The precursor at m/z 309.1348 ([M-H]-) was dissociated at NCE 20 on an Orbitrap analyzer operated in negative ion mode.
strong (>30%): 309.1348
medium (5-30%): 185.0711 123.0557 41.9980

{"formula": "C17H18N4O2", "diagnostic_ions": "41.9980 = cyanate", "smiles": "Cc1ccc(=O)n(CC(=O)NCCc2c[nH]c3ccccc23)n1"}
